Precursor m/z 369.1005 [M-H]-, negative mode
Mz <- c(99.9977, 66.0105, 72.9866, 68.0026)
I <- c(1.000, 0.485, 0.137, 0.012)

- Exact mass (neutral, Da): 370.1075
- Deduce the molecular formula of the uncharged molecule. C16H17F3N4OS
- Assign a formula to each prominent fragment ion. 99.9977 C2H2N3S-
- SMILES: O=C(NCC1(c2cccc(C(F)(F)F)c2)CCCC1)Nc1nncs1
- Compound: 1-(1,3,4-thiadiazol-2-yl)-3-({1-[3-(trifluoromethyl)phenyl]cyclopentyl}methyl)urea
- Instrument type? Bruker timsTOF Pro 2
- Collision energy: 60 eV
- CCS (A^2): 187.7
